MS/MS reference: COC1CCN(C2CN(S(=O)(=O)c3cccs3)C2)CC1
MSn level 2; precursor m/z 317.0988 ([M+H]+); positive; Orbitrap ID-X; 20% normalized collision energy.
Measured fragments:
mz,intensity
110.096,3
128.107,3
137.107,3
142.123,4
146.957,2
154.123,6
285.073,26
317.099,100
